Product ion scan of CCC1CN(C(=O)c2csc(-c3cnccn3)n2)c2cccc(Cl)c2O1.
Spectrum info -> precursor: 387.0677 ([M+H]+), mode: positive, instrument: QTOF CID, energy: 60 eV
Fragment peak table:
(190.0099 84%)
(162.0129 100%) C7H4N3S+
(135.9998 3%)
(135.0018 29%)
(123.0020 27%) C5H3N2S+
(118.0404 6%)
(103.0296 3%)
(79.0300 16%) C4H3N2+
